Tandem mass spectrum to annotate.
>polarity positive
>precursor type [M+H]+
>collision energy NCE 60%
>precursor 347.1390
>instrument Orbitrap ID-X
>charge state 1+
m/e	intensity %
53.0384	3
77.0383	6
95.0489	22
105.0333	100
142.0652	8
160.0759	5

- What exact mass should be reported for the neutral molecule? 346.1317
- MS2 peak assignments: 142.0652 C10H8N+, 105.0333 C7H5O+, 77.0383 C6H5+
- Neutral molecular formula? C21H18N2O3
- Ring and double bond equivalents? 14
- Elucidated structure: CCOC(=O)CC1(C#N)c2ccccc2C=CN1C(=O)c1ccccc1
